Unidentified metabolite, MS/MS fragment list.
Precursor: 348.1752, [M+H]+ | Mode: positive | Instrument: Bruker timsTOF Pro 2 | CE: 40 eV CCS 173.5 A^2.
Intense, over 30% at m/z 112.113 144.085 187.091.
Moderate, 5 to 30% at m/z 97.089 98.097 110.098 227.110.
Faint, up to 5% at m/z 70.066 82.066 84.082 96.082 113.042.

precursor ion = C18H26N3O2S+
fragments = 187.091 C8H15N2OS+, 144.085 C7H14NS+, 112.113 C7H14N+, 110.098 C7H12N+, 98.097 C6H12N+, 97.089 C6H11N+, 84.082 C5H10N+
formula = C18H25N3O2S
groups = tertiary amine, thioether, benzene ring, piperidine
smiles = Cc1ccc(C)c(OCc2nnc(SCC3CCCN(C)C3)o2)c1
